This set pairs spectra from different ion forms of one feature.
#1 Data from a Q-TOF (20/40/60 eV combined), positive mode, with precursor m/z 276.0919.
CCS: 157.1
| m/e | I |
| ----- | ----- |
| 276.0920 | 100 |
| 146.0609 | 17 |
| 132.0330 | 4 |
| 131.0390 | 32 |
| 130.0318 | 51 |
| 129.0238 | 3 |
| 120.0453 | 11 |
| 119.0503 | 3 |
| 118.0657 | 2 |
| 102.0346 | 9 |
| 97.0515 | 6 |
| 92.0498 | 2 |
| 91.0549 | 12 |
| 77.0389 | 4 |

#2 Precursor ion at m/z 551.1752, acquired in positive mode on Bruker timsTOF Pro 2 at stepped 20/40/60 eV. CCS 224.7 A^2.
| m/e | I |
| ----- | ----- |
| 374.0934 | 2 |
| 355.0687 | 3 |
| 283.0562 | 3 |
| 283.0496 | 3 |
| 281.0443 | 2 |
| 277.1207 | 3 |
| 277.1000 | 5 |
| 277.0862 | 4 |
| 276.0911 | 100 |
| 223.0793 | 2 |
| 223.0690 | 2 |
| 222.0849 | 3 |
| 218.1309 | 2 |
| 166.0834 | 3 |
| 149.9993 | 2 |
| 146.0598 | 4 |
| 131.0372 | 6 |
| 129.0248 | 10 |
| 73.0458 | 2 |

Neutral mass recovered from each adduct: 275.0846 from 276.0919 as [M+H]+, 275.0840 from 551.1752 as [2M+H]+.
formula: C12H13N5OS
fragments: from the [2M+H]+ precursor, 276.0911 C12H14N5OS+; 146.0598 C9H8NO+; 131.0372 C3H7N4S+
smiles: Cn1c(N)nnc1SCCOc1ccccc1C#N
